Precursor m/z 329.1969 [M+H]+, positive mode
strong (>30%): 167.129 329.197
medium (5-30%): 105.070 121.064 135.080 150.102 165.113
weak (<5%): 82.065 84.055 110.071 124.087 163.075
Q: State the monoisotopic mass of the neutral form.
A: 328.1899
Q: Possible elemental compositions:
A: C14H29FO7 (-0.3 ppm), C18H24N4O2 (-0.9 ppm), C10H26ClFN8O (-1.8 ppm), C12H30Cl2N6 (-3.9 ppm); 16 CHNOPSFCl formulas within 5 ppm
Q: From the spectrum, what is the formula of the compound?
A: C18H24N4O2
Q: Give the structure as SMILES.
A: COc1cccc(CCC(=O)N2CCC(c3n[nH]c(C)n3)CC2)c1
Q: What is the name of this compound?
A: 3-(3-METHOXYPHENYL)-1-[4-(5-METHYL-4H-1,2,4-TRIAZOL-3-YL)PIPERIDIN-1-YL]PROPAN-1-ONE
Q: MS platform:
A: Orbitrap ID-X
Q: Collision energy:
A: stepped or merged NCE 20/30/60
